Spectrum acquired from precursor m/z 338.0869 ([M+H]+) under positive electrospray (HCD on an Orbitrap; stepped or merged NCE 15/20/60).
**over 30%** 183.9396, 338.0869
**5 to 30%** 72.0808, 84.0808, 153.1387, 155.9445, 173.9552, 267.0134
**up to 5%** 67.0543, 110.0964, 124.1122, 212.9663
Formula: C15H20BrN3O
Smiles: O=C(c1cncc(Br)c1)N1CCC(N2CCCC2)CC1
